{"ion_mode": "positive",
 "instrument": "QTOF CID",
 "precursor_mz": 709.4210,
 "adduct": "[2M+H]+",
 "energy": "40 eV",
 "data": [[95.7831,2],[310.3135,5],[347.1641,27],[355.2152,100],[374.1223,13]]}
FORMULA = C20H26N4O2
